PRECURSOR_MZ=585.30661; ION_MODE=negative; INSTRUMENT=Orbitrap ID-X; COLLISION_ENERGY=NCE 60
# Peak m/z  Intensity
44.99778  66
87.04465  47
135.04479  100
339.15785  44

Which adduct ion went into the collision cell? [M+HCOO]-
What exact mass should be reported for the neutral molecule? 540.3087
The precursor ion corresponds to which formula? C33H45O9-
Assigned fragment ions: 135.04479 C8H7O2-, 87.04465 C4H7O2-, 44.99778 CHO2-
Any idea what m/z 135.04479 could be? C8H7O2-
Product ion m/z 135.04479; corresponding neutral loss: C25H38O7
Molecular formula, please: C32H44O7
DBE: 11
Based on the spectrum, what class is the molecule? Pregnane steroids
Which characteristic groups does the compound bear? ester; ketone; alcohol; steroid-type tetracycle
Name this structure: Ciclesonide
Candidate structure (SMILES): CC(C)C(=O)OCC(=O)C12OC(C3CCCCC3)OC1CC1C3CCC4=CC(=O)C=CC4(C)C3C(O)CC12C
